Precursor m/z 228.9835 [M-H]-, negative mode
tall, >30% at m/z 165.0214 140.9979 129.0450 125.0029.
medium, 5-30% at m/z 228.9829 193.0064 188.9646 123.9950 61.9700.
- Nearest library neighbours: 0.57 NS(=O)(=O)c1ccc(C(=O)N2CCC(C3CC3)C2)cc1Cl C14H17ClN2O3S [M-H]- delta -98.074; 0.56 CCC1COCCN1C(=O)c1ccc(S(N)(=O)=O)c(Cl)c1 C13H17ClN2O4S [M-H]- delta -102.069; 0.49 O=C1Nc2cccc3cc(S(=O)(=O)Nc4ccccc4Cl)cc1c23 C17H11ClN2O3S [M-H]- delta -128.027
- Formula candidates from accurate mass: C4H5F3N4S2 (0.0 ppm), C8H7ClN2O2S (-3.9 ppm), C5H7FO7S (+4.9 ppm); 11 CHNOPSFCl formulas within 5 ppm
- Best-fit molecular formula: C8H7ClN2O2S
- Interpreted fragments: 165.0214 C8H6ClN2-, 129.0450 C8H5N2-, 125.0029 C6H4ClN-
- Putative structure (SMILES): CC1=NS(=O)(=O)c2cc(Cl)ccc2N1
- Which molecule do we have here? diazoxide
- MS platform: Orbitrap ID-X
- Which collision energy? NCE 60
